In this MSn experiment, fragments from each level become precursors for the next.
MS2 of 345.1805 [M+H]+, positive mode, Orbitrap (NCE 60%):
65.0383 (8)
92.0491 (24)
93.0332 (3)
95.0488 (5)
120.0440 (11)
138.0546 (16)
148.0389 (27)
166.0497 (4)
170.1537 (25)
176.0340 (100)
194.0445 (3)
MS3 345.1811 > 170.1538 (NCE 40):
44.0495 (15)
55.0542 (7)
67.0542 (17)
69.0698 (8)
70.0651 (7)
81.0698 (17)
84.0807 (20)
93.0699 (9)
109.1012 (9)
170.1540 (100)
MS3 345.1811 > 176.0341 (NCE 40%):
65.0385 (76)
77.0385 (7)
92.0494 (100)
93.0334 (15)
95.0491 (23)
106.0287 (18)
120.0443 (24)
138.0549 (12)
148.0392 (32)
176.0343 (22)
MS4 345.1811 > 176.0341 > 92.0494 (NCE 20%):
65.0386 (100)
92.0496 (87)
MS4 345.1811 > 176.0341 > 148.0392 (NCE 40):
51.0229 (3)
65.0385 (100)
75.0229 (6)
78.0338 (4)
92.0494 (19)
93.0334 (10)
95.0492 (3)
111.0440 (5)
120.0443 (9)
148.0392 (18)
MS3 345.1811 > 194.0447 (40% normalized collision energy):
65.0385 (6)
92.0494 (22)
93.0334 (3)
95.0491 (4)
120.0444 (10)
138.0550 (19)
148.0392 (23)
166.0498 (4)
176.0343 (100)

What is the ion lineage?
C19H25N2O4+ -(C9H5NO3)-> C10H20NO+
C19H25N2O4+ -(C10H19NO)-> C9H6NO3+ -(C3O3)-> C6H6N+
C19H25N2O4+ -(C10H19NO)-> C9H6NO3+ -(CO)-> C8H6NO2+
{"formula": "C19H24N2O4", "smiles": "O=C1COc2cccc(C(=O)N3CCCC(C4CCOCC4)C3)c2N1"}
